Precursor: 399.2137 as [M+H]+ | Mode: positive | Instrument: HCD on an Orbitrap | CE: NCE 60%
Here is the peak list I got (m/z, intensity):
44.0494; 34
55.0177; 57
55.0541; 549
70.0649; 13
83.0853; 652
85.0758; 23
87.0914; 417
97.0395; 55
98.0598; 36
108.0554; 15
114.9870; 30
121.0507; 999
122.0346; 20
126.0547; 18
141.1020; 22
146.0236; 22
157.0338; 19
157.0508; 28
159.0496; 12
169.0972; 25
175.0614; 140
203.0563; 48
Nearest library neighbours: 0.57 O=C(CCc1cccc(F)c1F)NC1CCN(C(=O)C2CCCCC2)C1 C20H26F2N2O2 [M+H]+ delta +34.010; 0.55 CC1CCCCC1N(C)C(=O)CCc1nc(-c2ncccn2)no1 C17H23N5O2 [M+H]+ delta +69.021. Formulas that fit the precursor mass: C20H26N6O3 (-0.5 ppm), C25H31FOS (-3.9 ppm), C20H29ClF2N4 (+3.9 ppm); 44 CHNOPSFCl formulas within 5 ppm. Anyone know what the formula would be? C20H26N6O3. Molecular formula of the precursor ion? C20H27N6O3+. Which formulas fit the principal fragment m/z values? 175.0614 C8H7N4O+; 121.0507 C5H5N4+; 87.0914 C4H11N2+; 83.0853 C6H11+; 55.0541 C4H7+. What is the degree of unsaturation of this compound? 11. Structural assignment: O=C(CCc1nc(-c2ncccn2)no1)N1CCN(C(=O)C2CCCCC2)CC1.
